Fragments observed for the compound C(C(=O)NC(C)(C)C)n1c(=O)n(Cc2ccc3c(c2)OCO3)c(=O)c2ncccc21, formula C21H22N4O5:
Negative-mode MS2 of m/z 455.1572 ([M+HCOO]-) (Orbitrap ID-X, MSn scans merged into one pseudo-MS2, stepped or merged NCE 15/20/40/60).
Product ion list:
TALL: 44.998 [CHO2-]; 296.067 [C15H10N3O4-]; 409.151 [C21H21N4O5-]
MEDIUM: 41.998 [CNO-]; 119.025; 133.040; 162.031 [C7H4N3O2-]; 310.083 [C16H12N3O4-]
SHORT: 78.035 [C5H4N-]; 202.025 [C9H4N3O3-]; 268.072 [C14H10N3O3-]; 455.158
